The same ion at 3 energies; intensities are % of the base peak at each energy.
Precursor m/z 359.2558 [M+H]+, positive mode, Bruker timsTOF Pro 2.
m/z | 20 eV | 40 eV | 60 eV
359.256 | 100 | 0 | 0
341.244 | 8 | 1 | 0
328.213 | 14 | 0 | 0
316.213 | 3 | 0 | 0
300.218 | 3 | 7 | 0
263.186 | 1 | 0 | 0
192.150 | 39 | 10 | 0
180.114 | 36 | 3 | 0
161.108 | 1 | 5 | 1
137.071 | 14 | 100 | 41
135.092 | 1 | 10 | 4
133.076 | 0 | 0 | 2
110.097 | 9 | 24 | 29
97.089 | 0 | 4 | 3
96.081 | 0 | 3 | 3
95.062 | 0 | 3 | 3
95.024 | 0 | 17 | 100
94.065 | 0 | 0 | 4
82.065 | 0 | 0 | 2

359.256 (C19H31N6O+) dominates at low energy and 95.024 (C4H3N2O+) at high energy.
Q: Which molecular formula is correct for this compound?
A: C19H30N6O
Q: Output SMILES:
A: CC(C)n1ccc(C(=O)N(C)CC2CCCN(C)C2c2ccnn2C)n1
